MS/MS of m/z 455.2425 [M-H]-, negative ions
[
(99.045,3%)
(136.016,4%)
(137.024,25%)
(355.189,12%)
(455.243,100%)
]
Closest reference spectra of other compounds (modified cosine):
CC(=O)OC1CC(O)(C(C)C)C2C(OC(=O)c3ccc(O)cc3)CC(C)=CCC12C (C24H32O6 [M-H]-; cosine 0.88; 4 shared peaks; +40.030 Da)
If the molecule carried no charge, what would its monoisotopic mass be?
456.2512
So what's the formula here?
C27H36O6
NP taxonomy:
Terpenoids > Sesquiterpenoids
Please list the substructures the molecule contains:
ester; phenol; alcohol; benzene ring
Structure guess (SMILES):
CC=C(C)C(=O)OC1C=C(C)CC(OC(=O)c2ccc(O)cc2)C2C1(C)CCC2(O)C(C)C
Source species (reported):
Ferula communis, Ferula vesceritensis
MS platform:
Orbitrap ID-X
Energy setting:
NCE 20
